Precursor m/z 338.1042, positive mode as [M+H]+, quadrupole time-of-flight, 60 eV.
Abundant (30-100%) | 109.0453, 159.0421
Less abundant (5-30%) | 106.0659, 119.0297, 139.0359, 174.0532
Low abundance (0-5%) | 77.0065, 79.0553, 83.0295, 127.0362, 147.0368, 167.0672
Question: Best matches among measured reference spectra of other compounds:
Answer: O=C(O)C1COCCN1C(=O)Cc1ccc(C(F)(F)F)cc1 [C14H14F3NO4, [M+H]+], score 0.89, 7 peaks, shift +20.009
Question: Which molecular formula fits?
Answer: C14H18F3NO3S
Question: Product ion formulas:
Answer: 174.0532 C8H7F3N+; 159.0421 C8H6F3+; 109.0453 C7H6F+
Question: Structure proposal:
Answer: CC(C)S(=O)(=O)C(C)C(=O)NCc1ccc(C(F)(F)F)cc1
